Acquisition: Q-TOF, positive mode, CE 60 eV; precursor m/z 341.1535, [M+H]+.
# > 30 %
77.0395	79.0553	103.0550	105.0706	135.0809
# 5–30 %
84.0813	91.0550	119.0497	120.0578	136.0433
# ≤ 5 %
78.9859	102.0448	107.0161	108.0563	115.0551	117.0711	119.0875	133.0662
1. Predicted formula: C16H24N2O4S
2. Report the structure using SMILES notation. CC(c1cccc(OC)c1)N(CC)C(=O)N1CCS(=O)(=O)CC1
